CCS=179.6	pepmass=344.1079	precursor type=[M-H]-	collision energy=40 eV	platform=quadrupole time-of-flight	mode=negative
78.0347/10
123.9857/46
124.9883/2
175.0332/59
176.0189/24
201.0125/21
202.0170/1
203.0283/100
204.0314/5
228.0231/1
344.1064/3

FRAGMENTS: 203.0283 C10H7N2OS-; 175.0332 C9H7N2S-; 123.9857 C5H2NOS-
FORMULA: C17H19N3O3S
SMILES: O=C(Nc1ccsc1C(=O)NC1CCCCC1O)c1ccncc1
